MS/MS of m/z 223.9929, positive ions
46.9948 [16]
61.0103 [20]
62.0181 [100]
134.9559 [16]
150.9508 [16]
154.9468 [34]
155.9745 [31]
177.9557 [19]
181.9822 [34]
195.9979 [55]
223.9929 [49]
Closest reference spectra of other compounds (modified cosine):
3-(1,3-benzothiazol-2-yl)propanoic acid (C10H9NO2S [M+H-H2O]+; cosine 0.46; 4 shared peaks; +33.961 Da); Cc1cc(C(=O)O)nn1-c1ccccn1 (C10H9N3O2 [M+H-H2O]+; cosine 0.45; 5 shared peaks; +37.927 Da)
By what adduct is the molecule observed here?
[M+H-H2O]+
What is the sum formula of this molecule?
C10H8ClNO2S
Instrument:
Orbitrap ID-X
Collision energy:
NCE 30
